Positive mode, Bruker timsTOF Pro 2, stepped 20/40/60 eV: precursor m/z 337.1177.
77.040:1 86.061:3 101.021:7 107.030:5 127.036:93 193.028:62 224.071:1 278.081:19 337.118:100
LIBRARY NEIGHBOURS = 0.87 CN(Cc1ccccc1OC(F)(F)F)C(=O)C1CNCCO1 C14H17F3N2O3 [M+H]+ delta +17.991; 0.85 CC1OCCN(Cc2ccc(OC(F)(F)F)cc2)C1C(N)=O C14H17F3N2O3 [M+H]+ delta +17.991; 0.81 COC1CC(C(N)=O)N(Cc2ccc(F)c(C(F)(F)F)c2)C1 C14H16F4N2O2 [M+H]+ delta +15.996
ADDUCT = [M+H]+
FORMULA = C14H16F4N2O3
FRAGMENTS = 278.081 C12H12F4NO2+
GROUPS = amide; tertiary amine; benzene ring; morpholine; trifluoromethyl; aryl fluoride
SMILES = CNC(=O)C1CN(Cc2c(F)cccc2OC(F)(F)F)CCO1
